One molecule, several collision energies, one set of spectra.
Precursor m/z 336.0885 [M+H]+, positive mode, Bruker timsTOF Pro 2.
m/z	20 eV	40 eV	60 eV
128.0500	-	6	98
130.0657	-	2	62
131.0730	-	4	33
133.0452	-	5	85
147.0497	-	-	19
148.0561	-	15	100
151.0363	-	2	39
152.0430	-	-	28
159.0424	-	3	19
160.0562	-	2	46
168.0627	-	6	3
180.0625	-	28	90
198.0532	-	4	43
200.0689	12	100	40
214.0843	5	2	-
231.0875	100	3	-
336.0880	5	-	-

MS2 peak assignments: 200.0689 C10H9F3N+; 198.0532 C10H7F3N+; 180.0625 C10H8F2N+; 159.0424 C8H6F3+; 152.0430 C9H6F2+; 133.0452 C9H6F+; 131.0730 C9H9N+
Elemental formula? C14H16F3NO3S
Putative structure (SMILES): C1COC(c2ccccc2C(F)(F)F)CN1S(=O)(=O)C1CC1
